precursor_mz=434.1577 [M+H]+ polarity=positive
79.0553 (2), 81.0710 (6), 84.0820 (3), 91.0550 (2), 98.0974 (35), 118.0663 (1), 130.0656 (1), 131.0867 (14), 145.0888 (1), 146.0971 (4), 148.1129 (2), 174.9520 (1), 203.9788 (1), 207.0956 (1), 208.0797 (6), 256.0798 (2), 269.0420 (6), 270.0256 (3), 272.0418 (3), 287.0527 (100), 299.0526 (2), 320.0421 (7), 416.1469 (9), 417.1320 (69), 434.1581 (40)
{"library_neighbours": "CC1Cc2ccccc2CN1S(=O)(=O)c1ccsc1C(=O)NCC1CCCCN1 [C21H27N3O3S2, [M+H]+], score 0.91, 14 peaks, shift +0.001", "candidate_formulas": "C18H28FN3O4S2 (-0.2 ppm), C14H29Cl2N5O6 (+2.2 ppm), C21H27N3O3S2 (+2.4 ppm), C18H28ClF4NO2S (+9.0 ppm), C14H28ClN3O10 (+9.5 ppm); 184 CHNOPSFCl formulas within 10 ppm", "formula": "C21H27N3O3S2", "fragments": "417.1320 C21H25N2O3S2+, 131.0867 C10H11+, 98.0974 C6H12N+", "neutral_losses": "H3N (ammonia) to 417.1320", "diagnostic_ions": "84.0820 = tetrahydropyridinium (piperidine type)", "smiles": "c1ccc2c(c1)CCN(S(=O)(=O)c1ccsc1C(=O)NCC1CCCCN1)C2C", "instrument": "Bruker timsTOF Pro 2", "collision_energy": "40 eV", "ccs": "195.1"}
